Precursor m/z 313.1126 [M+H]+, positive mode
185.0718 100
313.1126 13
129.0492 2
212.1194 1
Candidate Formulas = C13H14F6N2 (-2.5 ppm), C16H16N4OS (+2.7 ppm), C13H22F2O2S2 (+7.7 ppm), C14H26Cl2OS (-9.0 ppm); 50 CHNOPSFCl formulas within 10 ppm
Formula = C16H16N4OS
Precursor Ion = C16H17N4OS+
Fragments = 185.0718 C11H9N2O+
Groups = amide; pyridine; thiazole
Smiles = CCN(C(=O)c1cccn1Cc1ccncc1)c1nccs1
Name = N-ethyl-1-[(pyridin-4-yl)methyl]-N-(1,3-thiazol-2-yl)-1H-pyrrole-2-carboxamide
Instrument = Bruker timsTOF Pro 2
Collision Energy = 20 eV
Ccs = 171.6
